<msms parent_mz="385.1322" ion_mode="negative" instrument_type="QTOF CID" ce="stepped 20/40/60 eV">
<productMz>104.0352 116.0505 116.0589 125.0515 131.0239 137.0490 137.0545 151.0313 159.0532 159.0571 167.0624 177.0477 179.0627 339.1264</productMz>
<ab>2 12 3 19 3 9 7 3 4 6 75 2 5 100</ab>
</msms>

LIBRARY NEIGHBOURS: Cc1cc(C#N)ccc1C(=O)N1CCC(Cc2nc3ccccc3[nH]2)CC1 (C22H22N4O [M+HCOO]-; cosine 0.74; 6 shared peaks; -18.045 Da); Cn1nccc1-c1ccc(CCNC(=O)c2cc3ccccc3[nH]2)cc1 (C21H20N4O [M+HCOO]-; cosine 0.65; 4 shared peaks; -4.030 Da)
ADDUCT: [M+HCOO]-
CANDIDATE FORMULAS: C15H26F2O2S2 (-0.7 ppm), C18H17FN4O2 (+1.3 ppm), C17H22ClFN2O2 (-4.1 ppm), C14H23ClF2N2O3 (-7.4 ppm), C16H16F4N4 (+8.5 ppm); 59 CHNOPSFCl formulas within 10 ppm
FORMULA: C18H17FN4O2
FRAGMENTS: 339.1264 C18H16FN4O2-; 167.0624 C8H8FN2O-; 125.0515 C6H6FN2-
NEUTRAL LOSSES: CH2O2 (formic acid from the adduct) to 339.1264
NAME: N-(3-{[(5-benzyl-1,3,4-oxadiazol-2-yl)methyl]amino}-4-fluorophenyl)acetamide
SMILES: c1(NC(C)=O)ccc(F)c(NCc2nnc(Cc3ccccc3)o2)c1
